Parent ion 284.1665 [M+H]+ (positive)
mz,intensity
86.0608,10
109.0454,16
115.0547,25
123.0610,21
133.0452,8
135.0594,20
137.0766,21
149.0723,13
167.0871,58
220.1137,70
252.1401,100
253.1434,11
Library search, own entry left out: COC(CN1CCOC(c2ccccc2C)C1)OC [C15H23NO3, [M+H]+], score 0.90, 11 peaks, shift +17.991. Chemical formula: C15H22FNO3. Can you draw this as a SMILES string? C1(c2ccc(F)c(C)c2)CN(CC(OC)OC)CCO1. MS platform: Bruker timsTOF Pro 2. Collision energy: 20/40/60 eV combined. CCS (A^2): 169.6.
